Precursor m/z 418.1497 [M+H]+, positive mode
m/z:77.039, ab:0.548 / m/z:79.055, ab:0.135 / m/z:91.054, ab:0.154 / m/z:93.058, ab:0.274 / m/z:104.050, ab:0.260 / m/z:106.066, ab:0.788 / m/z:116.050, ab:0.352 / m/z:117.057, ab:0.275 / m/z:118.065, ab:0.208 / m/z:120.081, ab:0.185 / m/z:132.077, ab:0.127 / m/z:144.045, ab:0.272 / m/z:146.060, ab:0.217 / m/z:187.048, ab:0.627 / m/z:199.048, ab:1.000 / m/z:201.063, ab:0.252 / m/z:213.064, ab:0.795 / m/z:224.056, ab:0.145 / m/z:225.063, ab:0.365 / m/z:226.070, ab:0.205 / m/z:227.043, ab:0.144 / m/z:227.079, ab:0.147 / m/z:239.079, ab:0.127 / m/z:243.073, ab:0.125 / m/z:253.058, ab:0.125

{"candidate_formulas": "C20H18F3N5O2 (+2.8 ppm), C17H24F5NO3S (+6.5 ppm), C18H27NO8S (-7.9 ppm); 157 CHNOPSFCl formulas within 10 ppm", "formula": "C20H18F3N5O2", "fragments": "227.079 C11H10F3N2+, 227.043 C10H6F3N2O+, 225.063 C11H8F3N2+, 213.064 C10H8F3N2+, 201.063 C9H8F3N2+, 199.048 C9H6F3N2+, 187.048 C8H6F3N2+, 77.039 C6H5+", "groups": "amide, aniline nitrogen, benzene ring, morpholine, trifluoromethyl", "name": "N-[2-(morpholin-4-yl)-5-(trifluoromethyl)phenyl]-1-phenyl-1H-1,2,3-triazole-4-carboxamide", "smiles": "O=C(Nc1cc(C(F)(F)F)ccc1N1CCOCC1)c1cn(-c2ccccc2)nn1", "instrument": "Bruker timsTOF Pro 2", "collision_energy": "60 eV", "ccs": "200.4"}
